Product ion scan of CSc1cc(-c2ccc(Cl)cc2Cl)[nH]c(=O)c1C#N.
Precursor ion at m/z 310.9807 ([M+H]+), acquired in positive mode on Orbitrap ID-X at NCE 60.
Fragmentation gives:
m/z 74.9897 | ab 0.186
m/z 196.0215 | ab 0.302
m/z 198.0245 | ab 0.196
m/z 212.0135 | ab 0.411
m/z 223.0326 | ab 0.242
m/z 225.0216 | ab 0.304
m/z 245.9747 | ab 0.518
m/z 251.9853 | ab 0.191
m/z 258.0013 | ab 1.000
m/z 260.9883 | ab 0.457
m/z 267.9628 | ab 0.215
m/z 295.9575 | ab 0.612
